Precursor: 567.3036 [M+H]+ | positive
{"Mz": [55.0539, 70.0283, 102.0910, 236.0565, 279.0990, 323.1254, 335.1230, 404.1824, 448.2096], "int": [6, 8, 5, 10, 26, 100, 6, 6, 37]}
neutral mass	566.2965
formula	C28H38N8O5
fragments	448.2096 C23H26N7O3+, 323.1254 C16H15N6O2+, 70.0283 C3H4NO+
smiles	CC1CN(C(=O)Nc2ccc(-c3nc(N4CCOCC4)c4cnn(CCCCCCC(=O)NO)c4n3)cc2)CCO1
name	HDACs/mTOR Inhibitor 1
instrument	Orbitrap ID-X
collision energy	NCE 60
